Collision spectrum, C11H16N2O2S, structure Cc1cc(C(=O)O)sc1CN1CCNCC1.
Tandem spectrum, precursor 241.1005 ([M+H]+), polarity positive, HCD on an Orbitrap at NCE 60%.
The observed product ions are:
#m/z (Th)  height  annotation
44.979  12
65.038  17  C5H5+
67.054  27  C5H7+
77.038  8
78.046  9
85.010  6  C4H5S+
95.049  14
99.026  13  C5H7S+
109.010  7  C6H5S+
111.026  34  C6H7S+
127.021  100  C6H7OS+
155.016  84  C7H7O2S+
